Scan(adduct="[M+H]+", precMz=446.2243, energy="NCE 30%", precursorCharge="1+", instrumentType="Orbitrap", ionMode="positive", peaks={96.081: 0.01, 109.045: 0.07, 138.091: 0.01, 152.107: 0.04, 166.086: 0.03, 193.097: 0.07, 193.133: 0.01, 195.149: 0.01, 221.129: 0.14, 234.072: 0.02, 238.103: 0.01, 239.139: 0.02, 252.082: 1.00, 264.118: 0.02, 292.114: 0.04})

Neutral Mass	445.2166
Precursor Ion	C27H29FN3O2+
Formula	C27H28FN3O2
Rdbe	15
Groups	amide, lactam, benzene ring, indole, piperidine, aryl fluoride
Smiles	O=C(c1cc2ccccc2n1Cc1ccccc1F)N1CCC2C(CCC(=O)N2C2CC2)C1
